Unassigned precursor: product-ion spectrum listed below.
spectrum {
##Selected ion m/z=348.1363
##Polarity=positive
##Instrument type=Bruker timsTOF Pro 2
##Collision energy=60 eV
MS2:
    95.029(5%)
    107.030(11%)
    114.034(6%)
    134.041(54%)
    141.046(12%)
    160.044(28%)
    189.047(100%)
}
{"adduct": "[M+H]+", "formula": "C17H18FN3O4", "smiles": "O=C(O)CN(C(=O)c1ccn(-c2cccc(F)c2)n1)C1CCOCC1", "name": "2-{1-[1-(3-fluorophenyl)-1H-pyrazol-3-yl]-N-(oxan-4-yl)formamido}acetic acid"}
